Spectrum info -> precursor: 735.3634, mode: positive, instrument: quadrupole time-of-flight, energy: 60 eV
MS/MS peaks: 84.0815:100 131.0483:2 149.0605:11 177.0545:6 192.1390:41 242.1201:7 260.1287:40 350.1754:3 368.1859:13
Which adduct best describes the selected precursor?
[2M+H]+
What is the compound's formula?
C22H25NO4
Determine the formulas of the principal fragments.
368.1859 C22H26NO4+; 260.1287 C15H18NO3+; 192.1390 C12H18NO+; 177.0545 C10H9O3+; 149.0605 C9H9O2+; 84.0815 C5H10N+
Any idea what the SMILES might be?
Cc1ccc(OC2CCN(C(=O)CCc3ccc(C(=O)O)cc3)CC2)cc1
Exam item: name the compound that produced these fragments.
4-{3-[4-(4-methylphenoxy)piperidin-1-yl]-3-oxopropyl}benzoic acid
